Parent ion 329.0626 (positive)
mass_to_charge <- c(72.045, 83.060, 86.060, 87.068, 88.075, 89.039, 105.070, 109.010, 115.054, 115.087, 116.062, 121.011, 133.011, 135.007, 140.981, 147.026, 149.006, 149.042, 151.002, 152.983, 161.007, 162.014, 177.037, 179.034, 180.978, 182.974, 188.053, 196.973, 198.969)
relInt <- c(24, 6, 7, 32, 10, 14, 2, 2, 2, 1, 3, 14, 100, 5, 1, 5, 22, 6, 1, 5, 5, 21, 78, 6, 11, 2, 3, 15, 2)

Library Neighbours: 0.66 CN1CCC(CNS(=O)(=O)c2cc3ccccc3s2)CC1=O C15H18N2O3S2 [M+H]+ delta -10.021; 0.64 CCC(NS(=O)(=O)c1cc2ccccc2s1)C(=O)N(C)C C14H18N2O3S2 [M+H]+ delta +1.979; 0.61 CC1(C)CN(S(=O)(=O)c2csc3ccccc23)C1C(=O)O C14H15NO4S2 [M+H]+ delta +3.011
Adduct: [M+H]+
Formula: C13H16N2O4S2
Precursor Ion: C13H17N2O4S2+
Fragments: 196.973 C8H5O2S2+; 180.978 C8H5OS2+; 133.011 C8H5S+; 88.075 C4H10NO+; 87.068 C4H9NO+; 86.060 C4H8NO+; 83.060 C4H7N2+; 72.045 C3H6NO+
Rdbe: 7
Smiles: COCC(C(N)=O)N(C)S(=O)(=O)c1cc2ccccc2s1
Name: (2S)-3-methoxy-2-(N-methyl-1-benzothiophene-2-sulfonamido)propanamide
Instrument: Bruker timsTOF Pro 2
Collision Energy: 40 eV
Ccs: 169.8
